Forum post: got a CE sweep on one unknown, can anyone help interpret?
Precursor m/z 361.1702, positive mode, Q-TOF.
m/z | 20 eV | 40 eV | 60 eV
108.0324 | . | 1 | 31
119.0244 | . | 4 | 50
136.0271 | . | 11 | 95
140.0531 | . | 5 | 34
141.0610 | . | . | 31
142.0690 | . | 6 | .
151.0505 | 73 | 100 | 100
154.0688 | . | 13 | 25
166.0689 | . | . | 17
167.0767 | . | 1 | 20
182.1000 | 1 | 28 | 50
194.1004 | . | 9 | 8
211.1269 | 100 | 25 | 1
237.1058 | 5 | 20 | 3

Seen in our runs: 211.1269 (C11H19N2S+) tops the low-energy scan, 151.0505 (C7H7N2O2+) tops the high-energy scan.
What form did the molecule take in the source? [M+H]+. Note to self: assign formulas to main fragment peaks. 237.1058 C12H17N2OS+; 211.1269 C11H19N2S+; 182.1000 C10H16NS+; 167.0767 C9H13NS+; 166.0689 C9H12NS+; 154.0688 C8H12NS+; 151.0505 C7H7N2O2+; 141.0610 C7H11NS+. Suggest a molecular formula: C18H24N4O2S. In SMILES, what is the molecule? COc1ccc(NC(=O)N2CCCC(c3nc(C(C)C)cs3)C2)cn1.
